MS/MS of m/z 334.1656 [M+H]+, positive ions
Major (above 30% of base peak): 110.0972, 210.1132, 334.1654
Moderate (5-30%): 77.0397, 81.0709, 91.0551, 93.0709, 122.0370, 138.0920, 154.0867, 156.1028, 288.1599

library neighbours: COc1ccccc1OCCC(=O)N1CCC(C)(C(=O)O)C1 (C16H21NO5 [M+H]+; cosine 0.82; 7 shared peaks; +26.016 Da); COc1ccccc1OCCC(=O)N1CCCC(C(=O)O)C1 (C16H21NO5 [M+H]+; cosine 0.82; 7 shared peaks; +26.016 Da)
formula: C18H23NO5
fragments: 288.1599 C17H22NO3+, 210.1132 C11H16NO3+, 156.1028 C8H14NO2+, 154.0867 C8H12NO2+, 138.0920 C8H12NO+, 110.0972 C7H12N+, 93.0709 C7H9+, 91.0551 C7H7+
neutral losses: CH2O2 (formic acid (or H2O + CO)) to 288.1599
groups: carboxylic acid, amide, methoxy, benzene ring, pyrrolidine
smiles: COc1ccccc1OCCC(=O)N1CC2CCCC2(C(=O)O)C1
instrument: Bruker timsTOF Pro 2
collision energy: 20/40/60 eV combined
ccs: 179.3
